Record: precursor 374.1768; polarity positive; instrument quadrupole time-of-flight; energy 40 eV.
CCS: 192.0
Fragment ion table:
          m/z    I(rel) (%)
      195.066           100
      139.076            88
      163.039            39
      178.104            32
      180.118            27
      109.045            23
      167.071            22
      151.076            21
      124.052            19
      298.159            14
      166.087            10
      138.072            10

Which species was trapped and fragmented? [M+H]+
Which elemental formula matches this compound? C21H24FNO4
Identify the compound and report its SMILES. C1C(c2ccc(F)cc2)CC(C)N1C(C(=O)O)c1cc(OC)cc(OC)c1
Can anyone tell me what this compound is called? 2-(3,5-dimethoxyphenyl)-2-[4-(4-fluorophenyl)-2-methylpyrrolidin-1-yl]acetic acid
